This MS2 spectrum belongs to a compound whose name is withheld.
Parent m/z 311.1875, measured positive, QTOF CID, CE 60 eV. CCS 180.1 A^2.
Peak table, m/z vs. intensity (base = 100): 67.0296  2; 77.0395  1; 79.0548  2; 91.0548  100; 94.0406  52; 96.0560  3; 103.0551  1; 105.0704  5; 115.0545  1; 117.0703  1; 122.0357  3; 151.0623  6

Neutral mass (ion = [M+H]+): 311.1875 - 1.0073 = 310.1802 Da.
formula_candidates=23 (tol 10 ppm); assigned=C18H22N4O; error=+2.8 ppm; rdbe=10
How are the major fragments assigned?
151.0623 C6H7N4O+, loss of C12H16
105.0704 C8H9+, loss of C10H14N4O
94.0406 C4H4N3+, loss of C14H19NO
91.0548 C7H7+, loss of C11H16N4O; benzyl/tropylium
Substructure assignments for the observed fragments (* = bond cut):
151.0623 *C(*)NC(=O)c1nccnc1N
105.0704 *C(*)Cc1ccccc1
94.0406 *c1nccnc1N
91.0548 *Cc1ccccc1
Output: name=3-amino-N-(1-cyclopentyl-2-phenylethyl)pyrazine-2-carboxamide; formula=C18H22N4O; smiles=C(c1ccccc1)C(NC(=O)c1nccnc1N)C1CCCC1
Stereochemistry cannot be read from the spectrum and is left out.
